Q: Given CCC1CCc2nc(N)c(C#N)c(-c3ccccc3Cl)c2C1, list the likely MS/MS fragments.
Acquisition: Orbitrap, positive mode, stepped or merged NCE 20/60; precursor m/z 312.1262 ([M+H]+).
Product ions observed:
220.0867 6
221.0944 31
243.0554 4
248.1178 9
256.0631 5
268.0632 3
282.0791 4
312.1259 100
